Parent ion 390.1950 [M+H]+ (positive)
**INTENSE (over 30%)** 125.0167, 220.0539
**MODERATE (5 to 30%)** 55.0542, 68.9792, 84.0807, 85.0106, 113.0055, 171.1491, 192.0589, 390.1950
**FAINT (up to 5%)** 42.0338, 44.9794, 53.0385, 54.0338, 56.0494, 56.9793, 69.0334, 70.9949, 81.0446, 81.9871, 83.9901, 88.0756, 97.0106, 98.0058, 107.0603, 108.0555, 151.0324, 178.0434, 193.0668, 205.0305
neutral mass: 389.1885
candidate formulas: C15H32FNO7S (-1.6 ppm), C19H27N5O2S (-2.1 ppm), C10H26F2N9O3P (+3.3 ppm), C13H32ClN5O4S (+3.5 ppm), C12H32N5O5PS (+4.0 ppm); 37 CHNOPSFCl formulas within 5 ppm
formula: C19H27N5O2S
groups: amide; tertiary amine; piperidine; morpholine; pyrazole; thiazole
smiles: Cc1nc(-c2ccn(C)n2)sc1CC(=O)N1CCC(N2CCOCC2)CC1
instrument: Orbitrap ID-X, MSn scans merged into one pseudo-MS2
collision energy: NCE 20/30/40/60 merged
